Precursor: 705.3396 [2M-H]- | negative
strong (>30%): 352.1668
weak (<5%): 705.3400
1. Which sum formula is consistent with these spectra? C20H23N3O3
2. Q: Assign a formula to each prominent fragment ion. 352.1668 C20H22N3O3-
3. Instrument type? Bruker timsTOF Pro 2
4. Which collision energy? 20 eV
5. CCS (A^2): 270.7
